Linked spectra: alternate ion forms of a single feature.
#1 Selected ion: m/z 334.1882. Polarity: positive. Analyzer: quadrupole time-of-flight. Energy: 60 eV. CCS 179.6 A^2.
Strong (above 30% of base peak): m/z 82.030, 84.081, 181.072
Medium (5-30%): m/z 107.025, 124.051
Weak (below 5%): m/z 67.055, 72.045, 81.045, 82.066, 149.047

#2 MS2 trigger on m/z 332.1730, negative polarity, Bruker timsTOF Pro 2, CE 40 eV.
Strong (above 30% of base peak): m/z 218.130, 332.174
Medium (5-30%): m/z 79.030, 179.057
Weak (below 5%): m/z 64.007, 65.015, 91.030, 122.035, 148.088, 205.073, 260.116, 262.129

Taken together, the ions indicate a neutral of 333.1809 from 334.1882 as [M+H]+; 333.1803 from 332.1730 as [M-H]-.
1. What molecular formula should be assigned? C16H23N5O3
2. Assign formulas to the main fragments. from the [M-H]- precursor, 179.057 C7H7N4O2-
3. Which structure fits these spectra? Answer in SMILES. C1CN(C(=O)C(C)C)CCC1Nc1c(C#N)c(=O)n(C)c(=O)n1C
